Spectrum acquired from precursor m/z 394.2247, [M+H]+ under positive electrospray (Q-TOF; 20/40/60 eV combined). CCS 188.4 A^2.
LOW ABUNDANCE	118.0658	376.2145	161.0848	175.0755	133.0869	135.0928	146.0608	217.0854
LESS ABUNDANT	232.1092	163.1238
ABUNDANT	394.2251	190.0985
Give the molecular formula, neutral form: C22H27N5O2. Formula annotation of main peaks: 376.2145 C22H26N5O+; 232.1092 C12H14N3O2+; 190.0985 C10H12N3O+; 163.1238 C10H15N2+; 118.0658 C8H8N+. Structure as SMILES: n1(C)[nH]c(=O)c2c(C)c(CCC(=O)N3CCC(Nc4ccccc4)C3)c(C)nc21.
